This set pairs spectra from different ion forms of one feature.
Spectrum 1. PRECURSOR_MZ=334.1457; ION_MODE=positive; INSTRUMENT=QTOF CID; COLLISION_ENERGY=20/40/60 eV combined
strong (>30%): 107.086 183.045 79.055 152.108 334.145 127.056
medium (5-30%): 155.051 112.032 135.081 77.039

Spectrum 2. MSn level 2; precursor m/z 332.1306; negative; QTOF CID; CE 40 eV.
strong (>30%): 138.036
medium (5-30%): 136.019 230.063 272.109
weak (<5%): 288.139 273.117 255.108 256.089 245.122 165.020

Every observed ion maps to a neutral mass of 333.1384 from 334.1457 as [M+H]+, 333.1379 from 332.1306 as [M-H]-.
{"formula": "C18H20FNO4", "fragments": "from the [M-H]- precursor, 288.139 C17H19FNO2-, 273.117 C16H16FNO2-, 272.109 C16H15FNO2-, 230.063 C13H9FNO2-, 138.036 C7H5FNO-", "smiles": "COc1ccc(C(NC(=O)C2CC3C=CC2CC3)C(=O)O)cc1F"}
